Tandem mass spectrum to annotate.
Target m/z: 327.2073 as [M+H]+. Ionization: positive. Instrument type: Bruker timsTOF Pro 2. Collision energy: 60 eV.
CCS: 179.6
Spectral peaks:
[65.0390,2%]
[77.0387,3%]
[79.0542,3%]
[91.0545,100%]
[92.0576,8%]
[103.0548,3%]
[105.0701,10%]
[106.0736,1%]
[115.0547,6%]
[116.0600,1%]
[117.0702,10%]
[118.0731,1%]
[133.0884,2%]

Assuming [M+H]+, subtracting the adduct gives 327.2073 - 1.0073 = 326.2000 Da for the neutral.
Of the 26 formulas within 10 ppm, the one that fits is C20H26N2O2 (+1.8 ppm, RDBE 9).
How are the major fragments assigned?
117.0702 C9H9+, loss of C11H18N2O2
115.0547 C9H7+, loss of C11H20N2O2
105.0701 C8H9+, loss of C12H18N2O2
91.0545 C7H7+, loss of C13H20N2O2; benzyl/tropylium
Name: 3-(1-methoxy-3-phenylpropan-2-yl)-3-methyl-1-[(3-methylphenyl)methyl]urea; Formula: C20H26N2O2; SMILES: COCC(Cc1ccccc1)N(C)C(=O)NCc1cccc(C)c1
